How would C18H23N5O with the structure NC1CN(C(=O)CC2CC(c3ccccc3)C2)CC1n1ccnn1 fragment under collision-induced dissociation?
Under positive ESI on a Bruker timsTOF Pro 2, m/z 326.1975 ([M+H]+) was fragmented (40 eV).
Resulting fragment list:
**FAINT (below 5%)** 155.086 [C12H11+] 117.071 [C9H9+] 68.050 [C4H6N+] 143.087 [C11H11+] 97.076 [C5H9N2+]
**MODERATE (5-30%)** 126.103 83.061 [C4H7N2+] 145.102 [C11H13+] 129.070 [C10H9+] 105.070 [C8H9+]
**INTENSE (above 30% of base peak)** 85.076 [C4H9N2+] 91.055 [C7H7+]
Ion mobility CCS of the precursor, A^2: 171.9
